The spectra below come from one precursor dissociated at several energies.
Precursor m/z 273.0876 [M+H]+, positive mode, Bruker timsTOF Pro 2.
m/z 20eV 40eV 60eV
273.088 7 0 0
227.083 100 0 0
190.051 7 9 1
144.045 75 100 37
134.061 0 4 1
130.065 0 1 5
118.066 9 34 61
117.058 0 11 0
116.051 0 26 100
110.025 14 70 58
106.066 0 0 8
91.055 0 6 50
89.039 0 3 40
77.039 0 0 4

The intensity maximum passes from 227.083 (C13H11N2O2+) at low energy to 116.051 (C8H6N+) at high energy.
Question: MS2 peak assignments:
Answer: 227.083 C13H11N2O2+, 144.045 C9H6NO+, 118.066 C8H8N+, 117.058 C8H7N+, 116.051 C8H6N+, 110.025 C5H4NO2+, 91.055 C7H7+, 89.039 C7H5+
Question: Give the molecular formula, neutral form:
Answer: C14H12N2O4
Question: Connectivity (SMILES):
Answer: Cc1cc(C(=O)N2CC(C(=O)O)c3ccccc32)no1
